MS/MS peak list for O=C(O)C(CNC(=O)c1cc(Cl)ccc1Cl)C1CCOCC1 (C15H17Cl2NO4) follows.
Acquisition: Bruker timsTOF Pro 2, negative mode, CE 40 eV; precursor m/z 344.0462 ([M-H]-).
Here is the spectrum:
#1 143.072 [100%] = C7H11O3-
#2 187.968 [45%] = C7H4Cl2NO-
#3 145.041 [14%]
#4 344.048 [8%] = C15H16Cl2NO4-
#5 155.073 [6%] = C8H11O3-
#6 144.962 [6%] = C6H3Cl2-
#7 198.075 [6%]
CCS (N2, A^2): 180.9
